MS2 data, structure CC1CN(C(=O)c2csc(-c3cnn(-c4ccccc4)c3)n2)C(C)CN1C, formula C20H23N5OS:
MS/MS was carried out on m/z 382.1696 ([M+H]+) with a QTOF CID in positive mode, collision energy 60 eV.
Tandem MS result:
182.0721 100
169.0643 51
226.0443 32
254.0398 25
155.0611 10
104.0497 6
253.0544 5
175.0331 5
194.0716 4
128.0502 4
187.0332 3
142.0531 3
199.0330 2
153.0452 2
193.0635 2
143.0514 2
Ion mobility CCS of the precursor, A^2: 197.3
